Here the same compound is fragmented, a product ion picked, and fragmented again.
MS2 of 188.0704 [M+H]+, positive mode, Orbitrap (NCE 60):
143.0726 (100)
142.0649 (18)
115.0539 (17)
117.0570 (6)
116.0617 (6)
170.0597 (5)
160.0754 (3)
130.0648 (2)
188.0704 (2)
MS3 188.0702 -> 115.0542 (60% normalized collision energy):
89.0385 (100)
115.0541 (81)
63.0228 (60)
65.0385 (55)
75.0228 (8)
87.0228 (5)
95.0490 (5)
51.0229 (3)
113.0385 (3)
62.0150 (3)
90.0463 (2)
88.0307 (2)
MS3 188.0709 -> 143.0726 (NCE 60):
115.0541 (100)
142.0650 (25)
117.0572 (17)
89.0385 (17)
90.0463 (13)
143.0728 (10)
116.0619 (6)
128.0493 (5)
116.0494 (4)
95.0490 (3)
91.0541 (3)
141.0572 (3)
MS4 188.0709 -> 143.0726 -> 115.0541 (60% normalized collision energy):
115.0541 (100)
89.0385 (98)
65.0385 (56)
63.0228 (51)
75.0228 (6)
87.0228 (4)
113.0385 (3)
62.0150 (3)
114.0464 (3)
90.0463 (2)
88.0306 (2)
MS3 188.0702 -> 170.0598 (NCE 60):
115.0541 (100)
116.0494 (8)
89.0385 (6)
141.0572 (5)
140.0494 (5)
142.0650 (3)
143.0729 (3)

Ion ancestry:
C11H10NO2+ -(CHO2)-> C10H9N+ -(CH2N)-> C9H7+
C11H10NO2+ -(H2O)-> C11H8NO+
What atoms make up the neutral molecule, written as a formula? C11H9NO2
State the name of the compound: 2-(QUINOLIN-3-YL)ACETIC ACID
What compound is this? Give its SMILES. O=C(O)Cc1cnc2ccccc2c1
